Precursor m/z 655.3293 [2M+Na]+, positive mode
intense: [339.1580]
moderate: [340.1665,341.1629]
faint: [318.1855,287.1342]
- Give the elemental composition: C17H21FN4O
- Instrument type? Bruker timsTOF Pro 2
- CE: 60 eV
- CCS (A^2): 244.2
